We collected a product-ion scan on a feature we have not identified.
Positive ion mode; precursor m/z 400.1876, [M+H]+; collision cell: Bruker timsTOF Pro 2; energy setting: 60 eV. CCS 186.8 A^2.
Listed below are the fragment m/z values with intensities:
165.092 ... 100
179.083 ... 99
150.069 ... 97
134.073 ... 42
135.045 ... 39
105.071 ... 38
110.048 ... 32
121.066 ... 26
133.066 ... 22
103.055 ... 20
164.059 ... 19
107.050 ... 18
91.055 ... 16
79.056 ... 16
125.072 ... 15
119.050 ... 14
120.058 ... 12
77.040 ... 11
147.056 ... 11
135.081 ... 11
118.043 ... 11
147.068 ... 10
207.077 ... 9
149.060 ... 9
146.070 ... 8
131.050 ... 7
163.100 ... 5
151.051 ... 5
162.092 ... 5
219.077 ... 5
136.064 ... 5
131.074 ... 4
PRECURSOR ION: C21H26N3O5+
DIAGNOSTIC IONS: 121.066 = methoxybenzyl; 107.050 = hydroxybenzyl; 91.055 = benzyl/tropylium
FORMULA: C21H25N3O5
NAME: 1-[2-(3,4-dimethoxyphenyl)ethyl]-N-(6-methoxypyridin-3-yl)-5-oxopyrrolidine-3-carboxamide
SMILES: COc1ccc(NC(=O)C2CC(=O)N(CCc3ccc(OC)c(OC)c3)C2)cn1
